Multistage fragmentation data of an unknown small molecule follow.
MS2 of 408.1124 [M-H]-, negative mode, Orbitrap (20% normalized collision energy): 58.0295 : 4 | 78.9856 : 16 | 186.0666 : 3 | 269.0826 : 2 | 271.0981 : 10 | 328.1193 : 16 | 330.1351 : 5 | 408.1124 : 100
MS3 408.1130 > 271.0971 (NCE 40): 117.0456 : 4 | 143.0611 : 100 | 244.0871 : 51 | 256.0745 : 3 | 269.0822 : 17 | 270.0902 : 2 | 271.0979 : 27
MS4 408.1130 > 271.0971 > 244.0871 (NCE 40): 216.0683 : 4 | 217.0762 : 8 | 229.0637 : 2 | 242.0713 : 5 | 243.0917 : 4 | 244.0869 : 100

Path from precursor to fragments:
C20H18N5O3S- -(C3H7NO3S)-> C17H11N4- -(CHN)-> C16H10N3-
{"formula": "C20H19N5O3S", "smiles": "CC(=O)N1N=C(c2ccccc2NS(C)(=O)=O)CC1c1cccc2nccnc12"}
